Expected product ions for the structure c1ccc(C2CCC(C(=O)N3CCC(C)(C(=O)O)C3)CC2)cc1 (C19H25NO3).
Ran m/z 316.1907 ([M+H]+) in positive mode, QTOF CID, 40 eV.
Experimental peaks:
81.071 13 C6H9+
84.082 18 C5H10N+
91.055 100 C7H7+
112.076 17 C6H10NO+
117.071 14 C9H9+
130.087 15 C6H12NO2+
159.118 7 C12H15+
270.185 2 C18H24NO+
